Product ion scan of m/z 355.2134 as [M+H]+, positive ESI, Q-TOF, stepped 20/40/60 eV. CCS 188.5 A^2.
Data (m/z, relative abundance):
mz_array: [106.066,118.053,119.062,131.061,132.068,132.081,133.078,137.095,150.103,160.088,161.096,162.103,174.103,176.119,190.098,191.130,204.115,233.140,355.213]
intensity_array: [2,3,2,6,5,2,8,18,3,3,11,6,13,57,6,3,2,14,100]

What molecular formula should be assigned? C20H26N4O2. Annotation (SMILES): Cc1cccc(C)c1OCC(=O)N1CCCC1c1ccc(N(C)C)nn1. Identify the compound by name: 1-{2-[6-(dimethylamino)pyridazin-3-yl]pyrrolidin-1-yl}-2-(2,6-dimethylphenoxy)ethan-1-one.
